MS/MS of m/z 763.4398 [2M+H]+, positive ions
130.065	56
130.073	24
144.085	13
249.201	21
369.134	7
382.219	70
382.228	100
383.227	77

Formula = C21H27N5O2
Fragments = 130.065 C9H8N+
Smiles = [nH]1ccc2cccc(CNCC3CC(=O)N(CCOC)C3c3cnn(C)c3)c12
Instrument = Bruker timsTOF Pro 2
Collision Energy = stepped 20/40/60 eV
Ccs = 274.4
